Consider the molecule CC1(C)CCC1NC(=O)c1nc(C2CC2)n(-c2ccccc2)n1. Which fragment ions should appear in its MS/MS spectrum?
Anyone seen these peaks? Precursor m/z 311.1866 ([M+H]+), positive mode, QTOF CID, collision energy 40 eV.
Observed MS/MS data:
- below 5%: 229.109 [C12H13N4O+] 145.040
- 5-30%: 230.095 117.045
- above 30% of base peak: 212.082 [C12H10N3O+]
Collision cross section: 184.6
